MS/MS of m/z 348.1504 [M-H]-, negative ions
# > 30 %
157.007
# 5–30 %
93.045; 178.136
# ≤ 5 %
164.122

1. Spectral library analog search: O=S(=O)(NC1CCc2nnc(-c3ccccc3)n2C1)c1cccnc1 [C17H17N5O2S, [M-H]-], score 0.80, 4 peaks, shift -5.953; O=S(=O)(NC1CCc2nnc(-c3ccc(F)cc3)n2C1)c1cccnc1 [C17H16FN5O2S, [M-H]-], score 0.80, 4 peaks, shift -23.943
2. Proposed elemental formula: C16H23N5O2S
3. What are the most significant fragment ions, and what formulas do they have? 178.136 C10H16N3-; 157.007 C5H5N2O2S-; 93.045 C5H5N2-
4. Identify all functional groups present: sulfonamide, pyridine, piperidine
5. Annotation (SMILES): CC(C)c1nc(CC2CCN(S(=O)(=O)c3cccnc3)CC2)n[nH]1
6. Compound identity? 3-[(4-{[5-(propan-2-yl)-1H-1,2,4-triazol-3-yl]methyl}piperidin-1-yl)sulfonyl]pyridine
7. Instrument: Bruker timsTOF Pro 2
8. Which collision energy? 40 eV
9. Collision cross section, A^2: 203.4
